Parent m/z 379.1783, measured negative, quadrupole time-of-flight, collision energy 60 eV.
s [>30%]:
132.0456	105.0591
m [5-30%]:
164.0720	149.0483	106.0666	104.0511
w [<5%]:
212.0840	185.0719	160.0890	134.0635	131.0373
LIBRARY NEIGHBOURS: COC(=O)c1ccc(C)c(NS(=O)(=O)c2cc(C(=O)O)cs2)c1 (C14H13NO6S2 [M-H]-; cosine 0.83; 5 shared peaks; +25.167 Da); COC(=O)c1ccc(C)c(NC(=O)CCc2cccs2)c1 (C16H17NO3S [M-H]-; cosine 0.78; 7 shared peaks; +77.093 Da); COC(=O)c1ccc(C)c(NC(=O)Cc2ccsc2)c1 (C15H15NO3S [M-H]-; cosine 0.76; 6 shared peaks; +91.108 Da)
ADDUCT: [M-H]-
NEUTRAL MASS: 380.1848
CANDIDATE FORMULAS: C12H26FN8O3P (+1.6 ppm), C21H24N4O3 (+1.9 ppm), C19H26F2N4S (+2.5 ppm), C21H32O2S2 (+3.2 ppm), C20H28O7 (+5.5 ppm); 68 CHNOPSFCl formulas within 10 ppm
FORMULA: C21H24N4O3
FRAGMENTS: 164.0720 C9H10NO2-, 132.0456 C8H6NO-, 105.0591 C7H7N-
RDBE: 12
SMILES: COC(=O)c1cccc(NC(=O)CCc2c(C)nc3cc(C)nn3c2C)c1C
